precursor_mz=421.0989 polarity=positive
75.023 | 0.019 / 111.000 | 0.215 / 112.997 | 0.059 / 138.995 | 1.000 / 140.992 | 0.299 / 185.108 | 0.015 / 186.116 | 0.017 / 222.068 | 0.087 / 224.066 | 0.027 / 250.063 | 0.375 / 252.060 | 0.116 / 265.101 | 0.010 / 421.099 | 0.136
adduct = [M+H]+
formula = C20H21ClN2O4S
fragments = 250.063 C13H13ClNO2+; 222.068 C12H13ClNO+; 138.995 C7H4ClO+; 111.000 C6H4Cl+
groups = amide, sulfone, benzene ring, piperidine, aryl chloride
smiles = CS(=O)(=O)c1ccc(NC(=O)C2CCCN(C(=O)c3ccc(Cl)cc3)C2)cc1
instrument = Bruker timsTOF Pro 2
collision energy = 20/40/60 eV combined
ccs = 208.4
